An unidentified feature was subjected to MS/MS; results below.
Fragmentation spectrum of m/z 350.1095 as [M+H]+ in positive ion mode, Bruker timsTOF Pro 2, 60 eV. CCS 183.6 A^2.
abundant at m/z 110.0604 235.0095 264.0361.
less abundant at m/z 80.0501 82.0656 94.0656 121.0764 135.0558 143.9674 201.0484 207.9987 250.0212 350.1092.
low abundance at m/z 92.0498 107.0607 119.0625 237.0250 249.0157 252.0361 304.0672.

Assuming [M+H]+, subtracting the adduct gives 350.1095 - 1.0073 = 349.1022 Da for the neutral.
Mass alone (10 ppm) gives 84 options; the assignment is C17H20ClN3OS, error +1.9 ppm, RDBE 9.
The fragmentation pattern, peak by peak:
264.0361 C12H11ClN3S+, loss of C5H10O
235.0095 C11H8ClN2S+, loss of C6H13NO
121.0764 C7H9N2+, loss of C10H12ClNOS
94.0656 C6H8N+, loss of C11H13ClN2OS
82.0656 C5H8N+, loss of C12H13ClN2OS
Product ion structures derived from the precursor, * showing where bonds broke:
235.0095 *c1nc(-c2ccc(Cl)s2)nc2c1CCC2
121.0764 *c1nc(*)c2c(n1)CCC2
94.0656 *C1CCN(*)CC1C
Record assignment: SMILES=CC1CN(c2nc(-c3ccc(Cl)s3)nc3c2CCC3)CCC1O; formula=C17H20ClN3OS
